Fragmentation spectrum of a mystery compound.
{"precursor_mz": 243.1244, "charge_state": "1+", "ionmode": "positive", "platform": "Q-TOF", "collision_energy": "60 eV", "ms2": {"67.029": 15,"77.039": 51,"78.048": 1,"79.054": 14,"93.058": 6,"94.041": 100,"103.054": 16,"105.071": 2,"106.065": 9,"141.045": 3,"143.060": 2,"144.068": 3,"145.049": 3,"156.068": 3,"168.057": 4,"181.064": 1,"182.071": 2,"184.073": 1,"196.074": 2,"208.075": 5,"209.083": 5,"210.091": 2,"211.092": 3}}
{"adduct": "[M+H]+", "fragments": "106.065 C7H8N+; 103.054 C8H7+; 94.041 C4H4N3+; 79.054 C6H7+; 77.039 C6H5+", "formula": "C13H14N4O", "rdbe": "9", "groups": "amide, aniline nitrogen, benzene ring", "smiles": "N(C(=O)c1nccnc1N)c1cccc(CC)c1"}
